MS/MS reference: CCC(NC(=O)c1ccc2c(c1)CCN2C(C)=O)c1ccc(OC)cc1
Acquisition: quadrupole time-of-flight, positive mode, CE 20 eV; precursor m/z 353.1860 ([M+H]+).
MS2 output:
121.0656[0.08] C8H9O+ | 149.0971[1.00] C10H13O+ | 188.0715[0.05] C11H10NO2+ | 205.0980[0.10] C11H13N2O2+
